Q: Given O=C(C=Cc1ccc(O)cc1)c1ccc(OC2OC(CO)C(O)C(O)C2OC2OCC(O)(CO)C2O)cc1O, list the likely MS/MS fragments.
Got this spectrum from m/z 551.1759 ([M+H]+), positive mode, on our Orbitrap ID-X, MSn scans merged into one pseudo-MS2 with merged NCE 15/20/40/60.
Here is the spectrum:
53.0385,18
65.0385,11
68.9970,10
81.0334,36
91.0541,20
109.0283,5
119.0490,20
133.0494,6
137.0231,100
147.0438,31
257.0808,100
419.1334,16
